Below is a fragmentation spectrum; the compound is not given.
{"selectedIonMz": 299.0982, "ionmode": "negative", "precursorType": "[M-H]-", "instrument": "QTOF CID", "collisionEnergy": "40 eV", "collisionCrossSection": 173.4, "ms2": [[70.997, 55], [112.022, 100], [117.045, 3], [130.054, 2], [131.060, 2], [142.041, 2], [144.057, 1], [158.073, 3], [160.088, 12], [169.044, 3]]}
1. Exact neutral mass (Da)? 300.1045
2. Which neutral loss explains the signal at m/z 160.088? C6H5NOS
3. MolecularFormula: C15H16N4OS
4. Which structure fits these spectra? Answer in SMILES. Cc1nc(C)c(C(=O)N(C)Cc2nc3ccccc3[nH]2)s1
